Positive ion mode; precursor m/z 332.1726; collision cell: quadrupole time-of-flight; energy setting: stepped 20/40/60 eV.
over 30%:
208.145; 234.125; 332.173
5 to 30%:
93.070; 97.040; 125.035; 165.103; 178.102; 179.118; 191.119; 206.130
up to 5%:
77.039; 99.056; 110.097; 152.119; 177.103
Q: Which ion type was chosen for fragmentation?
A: [M+H]+
Q: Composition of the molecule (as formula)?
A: C16H21N5O3
Q: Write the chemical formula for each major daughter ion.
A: 234.125 C12H16N3O2+, 208.145 C11H18N3O+, 179.118 C10H15N2O+, 165.103 C9H13N2O+, 125.035 C5H5N2O2+
Q: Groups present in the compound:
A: amide; pyrrolidine; imidazole
Q: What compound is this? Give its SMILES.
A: CCc1nnc(C23CCCC2CN(C(=O)c2c[nH]c(=O)n2C)C3)o1
